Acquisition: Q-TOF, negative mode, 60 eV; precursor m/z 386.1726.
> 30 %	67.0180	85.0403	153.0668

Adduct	[M+HCOO]-
Candidate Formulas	C19H23N3O3 (+1.3 ppm), C17H28NO4P (-3.5 ppm), C16H24F5NO (-10.0 ppm); 43 CHNOPSFCl formulas within 10 ppm
Formula	C19H23N3O3
Fragments	153.0668 C7H9N2O2-; 85.0403 C3H5N2O-; 67.0180 C4H3O-
Smiles	O=C(NCCNC(=O)c1ccco1)NC(c1ccccc1)C1CCC1
Name	N-[2-({[cyclobutyl(phenyl)methyl]carbamoyl}amino)ethyl]furan-2-carboxamide
